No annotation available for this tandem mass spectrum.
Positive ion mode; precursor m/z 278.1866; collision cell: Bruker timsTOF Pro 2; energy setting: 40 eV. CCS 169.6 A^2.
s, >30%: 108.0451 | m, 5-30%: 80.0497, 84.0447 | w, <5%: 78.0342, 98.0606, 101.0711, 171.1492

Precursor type [M+H]+; M(neutral) = 278.1866 - 1.0073 = 277.1793 Da.
We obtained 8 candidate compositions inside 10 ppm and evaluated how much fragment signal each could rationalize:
C15H23N3O2 +1.1 ppm, 100%
C8H23N9S -1.4 ppm, 99%
C12H24FN3O3 -3.1 ppm, 90%
C10H24ClN7 +4.2 ppm, 90%
Going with C15H23N3O2 here - most fragments fit it, +1.1 ppm off, RDBE 6.
Assigned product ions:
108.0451 C6H6NO+, loss of C9H18N2O
84.0447 C4H6NO+, loss of C11H18N2O
80.0497 C5H6N+, loss of C10H18N2O2
Which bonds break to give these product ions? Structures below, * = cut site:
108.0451 *C(=O)c1[nH]ccc1C
80.0497 *c1[nH]ccc1C
On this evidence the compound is N-[(2S,3R)-2-tert-butyl-6-oxopiperidin-3-yl]-3-methyl-1H-pyrrole-2-carboxamide (C15H23N3O2), SMILES Cc1cc[nH]c1C(=O)NC1CCC(=O)NC1C(C)(C)C.
